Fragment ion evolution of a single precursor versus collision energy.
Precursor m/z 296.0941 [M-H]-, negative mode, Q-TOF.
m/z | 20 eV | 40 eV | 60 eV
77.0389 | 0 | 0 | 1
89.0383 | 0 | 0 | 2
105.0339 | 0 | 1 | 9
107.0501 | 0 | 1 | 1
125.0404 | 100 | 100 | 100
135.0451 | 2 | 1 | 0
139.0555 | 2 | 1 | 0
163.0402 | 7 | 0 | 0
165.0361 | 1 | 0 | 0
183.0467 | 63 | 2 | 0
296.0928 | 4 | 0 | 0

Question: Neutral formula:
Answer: C14H16FNO5
Question: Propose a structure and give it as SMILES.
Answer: Cc1ccc(F)c(OCC(=O)N2CCOCC2C(=O)O)c1
